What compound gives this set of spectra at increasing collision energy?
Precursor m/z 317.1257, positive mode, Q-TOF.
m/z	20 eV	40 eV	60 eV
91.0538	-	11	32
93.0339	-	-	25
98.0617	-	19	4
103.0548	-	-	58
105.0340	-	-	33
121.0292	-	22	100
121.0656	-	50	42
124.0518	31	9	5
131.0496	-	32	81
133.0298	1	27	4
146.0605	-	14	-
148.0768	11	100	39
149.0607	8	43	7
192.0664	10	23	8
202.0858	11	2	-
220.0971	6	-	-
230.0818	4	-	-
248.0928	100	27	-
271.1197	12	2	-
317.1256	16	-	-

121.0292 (C7H5O2+) becomes the base peak at high energy, while 248.0928 (C13H14NO4+) holds that role at low energy.
- Give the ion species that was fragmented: [M+H]+
- Predicted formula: C15H16N4O4
- Structural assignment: O=C(O)C1c2ccccc2OCCN1C(=O)CCn1ccnn1
